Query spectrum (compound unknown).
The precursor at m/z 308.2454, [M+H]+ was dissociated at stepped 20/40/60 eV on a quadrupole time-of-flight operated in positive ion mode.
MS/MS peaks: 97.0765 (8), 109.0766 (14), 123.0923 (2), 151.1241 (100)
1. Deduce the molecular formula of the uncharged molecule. C16H29N5O
2. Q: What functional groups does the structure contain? tertiary amine, urea, piperazine, pyrazole
3. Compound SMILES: C1CN(C(=O)N(C)C)CCN1Cc1cn(C)nc1C(C)(C)C
